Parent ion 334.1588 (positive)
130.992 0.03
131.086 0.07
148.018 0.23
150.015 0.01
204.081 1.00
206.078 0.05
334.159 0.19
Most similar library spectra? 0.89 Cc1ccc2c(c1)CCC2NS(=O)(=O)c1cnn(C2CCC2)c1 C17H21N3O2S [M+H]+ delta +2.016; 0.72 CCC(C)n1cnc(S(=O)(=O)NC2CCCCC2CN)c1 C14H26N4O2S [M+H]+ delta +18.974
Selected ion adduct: [M+H]+
Neutral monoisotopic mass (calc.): 333.1511
Proposed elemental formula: C17H23N3O2S
Annotate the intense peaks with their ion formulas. 131.086 C10H11+
Give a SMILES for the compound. n1cc(S(=O)(=O)NC2CCc3cc(C)ccc32)cn1CC(C)C
Known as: N-(5-methyl-2,3-dihydro-1H-inden-1-yl)-1-(2-methylpropyl)-1H-pyrazole-4-sulfonamide
MS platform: Bruker timsTOF Pro 2
Energy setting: 20 eV
Collision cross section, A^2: 177.0
